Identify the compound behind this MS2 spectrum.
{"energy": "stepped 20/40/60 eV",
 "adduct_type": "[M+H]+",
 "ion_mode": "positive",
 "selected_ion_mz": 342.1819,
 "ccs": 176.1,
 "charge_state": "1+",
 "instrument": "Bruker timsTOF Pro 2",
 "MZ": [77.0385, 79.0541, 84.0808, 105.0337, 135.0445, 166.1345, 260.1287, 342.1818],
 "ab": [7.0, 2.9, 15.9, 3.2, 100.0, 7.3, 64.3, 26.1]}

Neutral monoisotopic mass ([M+H]+): 342.1819 - 1.0073 = 341.1746 Da
42 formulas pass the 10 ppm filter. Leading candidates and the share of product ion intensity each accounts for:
C12H23N9OS 0.0 ppm, 100%
C16H24FN3O4 -1.4 ppm, 100%
C19H23N3O3 +2.0 ppm, 100%
C14H24ClN7O +4.5 ppm, 100%
Rather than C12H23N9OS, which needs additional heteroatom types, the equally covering C19H23N3O3 is selected (+2.0 ppm, RDBE 10).
Fragments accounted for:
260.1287 C15H18NO3+, loss of C4H6N2
166.1345 C9H16N3+, loss of C10H8O3
135.0445 C8H7O2+, loss of C11H17N3O; methylenedioxybenzyl or methoxybenzoyl
105.0337 C7H5O+, loss of C12H19N3O2
84.0808 C5H10N+, loss of C14H14N2O3
77.0385 C6H5+, loss of C13H19N3O3; phenyl
Likely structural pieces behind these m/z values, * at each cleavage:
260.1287 *CC1CCCN1C(=O)CCc1ccc2c(c1)OCO2
166.1345 *N1CCCC1Cn1cc(C)cn1
135.0445 *Cc1ccc2c(c1)OCO2
84.0808 *CC1CCCN1*
Pretty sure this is Cc1cnn(CC2CCCN2C(=O)CCc2ccc3c(c2)OCO3)c1 - formula checks out as C19H23N3O3.
